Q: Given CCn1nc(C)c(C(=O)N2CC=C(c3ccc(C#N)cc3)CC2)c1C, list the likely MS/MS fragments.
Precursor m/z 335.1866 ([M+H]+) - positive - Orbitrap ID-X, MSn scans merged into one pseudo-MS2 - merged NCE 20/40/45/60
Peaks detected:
# +++ [30-100%]
151.0866 [C8H11N2O+],335.1870 [C20H23N4O+],123.0553 [C6H7N2O+],168.0808 [C12H10N+],180.1132 [C9H14N3O+],153.0572 [C11H7N+]
# ++ [5-30%]
65.0385 [C5H5+],154.0651 [C11H8N+],141.0699 [C11H9+],122.0475 [C6H6N2O+],126.0463 [C10H6+],42.0339 [C2H4N+],54.0338 [C3H4N+],115.0542 [C9H7+],167.0730 [C12H9N+],95.0604 [C5H7N2+]
